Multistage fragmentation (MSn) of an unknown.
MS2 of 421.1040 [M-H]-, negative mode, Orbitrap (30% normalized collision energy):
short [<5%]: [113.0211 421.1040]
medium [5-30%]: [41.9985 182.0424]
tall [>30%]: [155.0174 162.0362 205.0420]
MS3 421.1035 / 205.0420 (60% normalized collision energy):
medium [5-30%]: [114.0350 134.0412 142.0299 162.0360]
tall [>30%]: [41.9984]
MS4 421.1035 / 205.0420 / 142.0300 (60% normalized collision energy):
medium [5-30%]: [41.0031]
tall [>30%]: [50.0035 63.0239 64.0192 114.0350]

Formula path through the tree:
C20H19F2N2O4S-, minus C10H13FO2S gives C10H6FN2O2-, minus CH2FNO gives C9H4NO-
{"formula": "C20H20F2N2O4S", "smiles": "Cc1ccc(S(=O)(=O)CCCN2C(=O)NC(C)(c3ccc(F)cc3F)C2=O)cc1", "name": "5-(2,4-difluorophenyl)-5-methyl-3-[3-(4-methylbenzenesulfonyl)propyl]imidazolidine-2,4-dione"}
